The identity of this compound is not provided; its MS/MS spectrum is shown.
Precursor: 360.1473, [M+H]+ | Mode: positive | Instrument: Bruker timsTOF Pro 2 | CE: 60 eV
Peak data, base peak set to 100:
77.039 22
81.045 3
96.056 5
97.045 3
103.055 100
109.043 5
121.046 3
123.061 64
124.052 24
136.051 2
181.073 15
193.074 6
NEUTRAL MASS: 359.1394
FRAGMENTS: 123.061 C8H8F+, 109.043 C7H6F+
FORMULA: C17H18FN5O3
SMILES: CC(NC(=O)Cn1cnc2c1c(=O)n(C)c(=O)n2C)c1ccc(F)cc1
